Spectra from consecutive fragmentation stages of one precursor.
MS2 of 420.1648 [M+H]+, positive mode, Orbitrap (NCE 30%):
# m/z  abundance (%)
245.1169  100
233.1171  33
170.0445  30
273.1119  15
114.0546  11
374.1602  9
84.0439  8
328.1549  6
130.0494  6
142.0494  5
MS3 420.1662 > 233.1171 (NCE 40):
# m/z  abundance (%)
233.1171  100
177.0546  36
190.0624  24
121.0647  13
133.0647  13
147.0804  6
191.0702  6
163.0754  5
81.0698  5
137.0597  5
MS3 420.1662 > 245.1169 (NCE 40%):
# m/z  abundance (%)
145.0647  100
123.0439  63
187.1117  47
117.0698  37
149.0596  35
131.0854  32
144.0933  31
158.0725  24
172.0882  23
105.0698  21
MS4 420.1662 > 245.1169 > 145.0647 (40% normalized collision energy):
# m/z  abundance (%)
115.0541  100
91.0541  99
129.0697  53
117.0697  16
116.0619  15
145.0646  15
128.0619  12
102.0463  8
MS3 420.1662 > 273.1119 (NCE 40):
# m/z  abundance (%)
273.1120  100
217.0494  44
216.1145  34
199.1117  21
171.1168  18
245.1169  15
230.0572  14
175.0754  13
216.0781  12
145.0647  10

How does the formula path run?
C21H26NO8+ -(C7H9NO5)-> C14H17O3+
C21H26NO8+ -(C6H9NO5)-> C15H17O3+ -(C5H8O2)-> C10H9O+
C21H26NO8+ -(C5H9NO4)-> C16H17O4+
{"formula": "C21H25NO8", "class": "Amino acids, peptides, and analogues", "smiles": "CCCCc1cc(=O)oc2c(C)c(OCC(=O)NC(CCC(=O)O)C(=O)O)ccc12", "name": "EiM07-16978"}
